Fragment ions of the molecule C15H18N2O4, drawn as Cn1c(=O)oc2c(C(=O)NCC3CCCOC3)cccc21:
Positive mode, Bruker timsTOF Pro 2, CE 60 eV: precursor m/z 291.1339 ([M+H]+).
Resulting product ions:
92.0501, 20 <C6H6N+> | 93.0340, 7 <C6H5O+> | 120.0450, 100 <C7H6NO+> | 148.0399, 15 <C8H6NO2+> | 161.0114, 2 <C8H3NO3+> | 176.0351, 43 <C9H6NO3+>
CCS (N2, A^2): 166.4
